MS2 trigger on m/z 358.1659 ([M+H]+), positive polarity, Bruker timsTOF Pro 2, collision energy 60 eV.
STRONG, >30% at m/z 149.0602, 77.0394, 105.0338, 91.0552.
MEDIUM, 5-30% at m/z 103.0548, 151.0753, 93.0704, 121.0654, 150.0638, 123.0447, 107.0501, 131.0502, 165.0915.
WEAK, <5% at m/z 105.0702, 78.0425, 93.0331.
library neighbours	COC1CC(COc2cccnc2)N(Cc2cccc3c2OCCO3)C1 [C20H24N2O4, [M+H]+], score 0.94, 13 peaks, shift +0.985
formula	C20H23NO5
groups	amide, methoxy, benzene ring
smiles	O=C(CCc1cc(OC)cc(OC)c1)NCc1ccc2c(c1)OCCO2
